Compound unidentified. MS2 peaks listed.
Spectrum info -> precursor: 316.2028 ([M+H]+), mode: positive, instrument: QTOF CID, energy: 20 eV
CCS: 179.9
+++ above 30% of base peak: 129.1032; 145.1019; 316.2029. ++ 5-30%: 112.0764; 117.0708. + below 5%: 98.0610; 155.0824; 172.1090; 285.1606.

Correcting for [M+H]+, the parent compound comes out at 316.2028 - 1.0073 = 315.1955 Da.
Searched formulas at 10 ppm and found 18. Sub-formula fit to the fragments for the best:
C18H25N3O2 +2.7 ppm, 100%
C8H26FN9OS -3.1 ppm, 91%
C11H22FN9O +7.6 ppm, 99%
A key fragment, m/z 155.0824, matches C7H11N2O2+ derived from C18H25N3O2 and has no counterpart in C11H22FN9O.
Best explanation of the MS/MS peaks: C18H25N3O2 (+2.7 ppm, RDBE 8).
The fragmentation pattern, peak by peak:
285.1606 C17H21N2O2+, loss of methylamine (CH5N)
172.1090 C7H14N3O2+, loss of C11H12
145.1019 C11H13+, loss of C7H13N3O2
129.1032 C6H13N2O+, loss of C12H13NO
117.0708 C9H9+, loss of C9H17N3O2
112.0764 C6H10NO+, loss of C12H16N2O
Annotation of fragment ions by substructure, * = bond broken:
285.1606 *CC(CCC(*)=O)NC(=O)NCc1ccc(C2CCC2)cc1
172.1090 *NC(=O)NC1CCC(=O)N(C)C1
145.1019 *Cc1ccc(C2CCC2)cc1
129.1032 *NC1CCC(=O)N(C)C1
The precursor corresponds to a C18H25N3O2 species with structure c1(C2CCC2)ccc(CNC(=O)NC2CCC(=O)N(C)C2)cc1.
